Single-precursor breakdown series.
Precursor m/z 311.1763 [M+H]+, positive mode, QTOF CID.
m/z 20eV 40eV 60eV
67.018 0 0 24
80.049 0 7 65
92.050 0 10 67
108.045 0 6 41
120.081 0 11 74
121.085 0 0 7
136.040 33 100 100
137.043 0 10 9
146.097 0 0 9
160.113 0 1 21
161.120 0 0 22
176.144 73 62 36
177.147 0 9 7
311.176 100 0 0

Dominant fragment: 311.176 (C19H23N2O2+) at low energy, 136.040 (C7H6NO2+) at high energy.
- Write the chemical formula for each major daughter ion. 176.144 C12H18N+, 161.120 C11H15N+, 160.113 C11H14N+, 136.040 C7H6NO2+, 120.081 C8H10N+, 108.045 C6H6NO+, 92.050 C6H6N+, 80.049 C5H6N+
- MolecularFormula: C19H22N2O2
- Deduced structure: Cc1cc(=O)c(C(=O)N2CCc3cc(C(C)(C)C)ccc32)c[nH]1
